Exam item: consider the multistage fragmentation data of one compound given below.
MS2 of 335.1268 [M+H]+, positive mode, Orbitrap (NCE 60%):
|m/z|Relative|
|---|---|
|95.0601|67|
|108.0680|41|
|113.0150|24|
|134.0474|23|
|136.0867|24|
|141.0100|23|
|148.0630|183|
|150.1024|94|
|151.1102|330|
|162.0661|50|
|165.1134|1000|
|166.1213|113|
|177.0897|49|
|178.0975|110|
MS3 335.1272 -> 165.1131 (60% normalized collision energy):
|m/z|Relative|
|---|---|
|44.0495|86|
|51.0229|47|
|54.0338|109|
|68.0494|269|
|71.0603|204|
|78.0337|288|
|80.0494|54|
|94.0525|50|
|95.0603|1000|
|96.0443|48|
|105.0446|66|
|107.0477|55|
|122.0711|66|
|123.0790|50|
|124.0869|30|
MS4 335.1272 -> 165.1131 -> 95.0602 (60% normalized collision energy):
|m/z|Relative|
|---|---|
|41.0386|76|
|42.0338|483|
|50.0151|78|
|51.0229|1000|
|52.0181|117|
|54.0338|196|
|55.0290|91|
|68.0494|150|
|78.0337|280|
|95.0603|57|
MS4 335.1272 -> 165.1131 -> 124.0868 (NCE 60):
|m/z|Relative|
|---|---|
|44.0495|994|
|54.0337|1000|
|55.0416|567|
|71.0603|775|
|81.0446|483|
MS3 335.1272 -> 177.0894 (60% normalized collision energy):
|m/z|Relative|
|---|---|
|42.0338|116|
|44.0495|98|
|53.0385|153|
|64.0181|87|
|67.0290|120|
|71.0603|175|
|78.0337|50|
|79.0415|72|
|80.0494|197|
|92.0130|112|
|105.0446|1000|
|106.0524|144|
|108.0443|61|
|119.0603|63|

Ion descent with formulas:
C16H20ClN4O2+ -(C8H7ClO2)-> C8H13N4+ -(C3H6N2)-> C5H7N2+
C16H20ClN4O2+ -(C8H7ClO2)-> C8H13N4+ -(C2H3N)-> C6H10N3+
Formula: C16H19ClN4O2
Smiles: Cc1cc(CNC(=O)COc2ccc(Cl)cc2)nc(N(C)C)n1
